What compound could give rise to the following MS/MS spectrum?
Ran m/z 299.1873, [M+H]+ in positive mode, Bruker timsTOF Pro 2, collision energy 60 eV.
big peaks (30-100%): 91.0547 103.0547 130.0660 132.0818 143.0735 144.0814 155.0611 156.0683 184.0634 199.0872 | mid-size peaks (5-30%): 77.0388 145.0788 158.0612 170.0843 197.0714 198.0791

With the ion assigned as [M+H]+, the free molecule has mass 299.1873 - 1.0073 = 298.1800.
Considering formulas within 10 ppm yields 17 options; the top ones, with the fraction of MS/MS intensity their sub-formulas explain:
C14H23FN4O2 -1.6 ppm, 34%
C17H22N4O +2.2 ppm, 97%
C15H27N2O2P -3.3 ppm, 34%
C9H26N6O3S +4.4 ppm, 42%
C10H19FN10 +7.4 ppm, 78%
C17H22N4O explains the most fragment signal, so it is taken as the formula (+2.2 ppm, 9 rings plus double bonds).
Candidate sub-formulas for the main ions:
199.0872 C12H11N2O+, loss of C5H12N2
198.0791 C12H10N2O+, loss of C5H13N2
184.0634 C11H8N2O+, loss of C6H15N2
170.0843 C11H10N2+, loss of C6H13N2O
156.0683 C10H8N2+, loss of C7H15N2O
155.0611 C10H7N2+, loss of C7H16N2O
91.0547 C7H7+, loss of C10H16N4O
Fragment-to-structure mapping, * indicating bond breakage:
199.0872 *C(=O)c1cnn(-c2ccccc2C)c1C
198.0791 *C(=O)c1cnn(-c2ccccc2C)c1C
170.0843 *c1cnn(-c2ccccc2C)c1C
91.0547 *c1ccccc1C
We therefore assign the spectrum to Cc1ccccc1-n1ncc(C(=O)N2CCC(CN)C2)c1C, a compound of formula C17H22N4O.
